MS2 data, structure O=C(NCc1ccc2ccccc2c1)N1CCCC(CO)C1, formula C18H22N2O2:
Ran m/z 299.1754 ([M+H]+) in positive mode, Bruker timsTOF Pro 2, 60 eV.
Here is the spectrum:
{70.065, 30} [C4H8N+]
{79.054, 24} [C6H7+]
{81.070, 24} [C6H9+]
{91.055, 21} [C7H7+]
{98.097, 69} [C6H12N+]
{115.055, 649}
{116.108, 35} [C6H14NO+]
{141.071, 1000} [C11H9+]
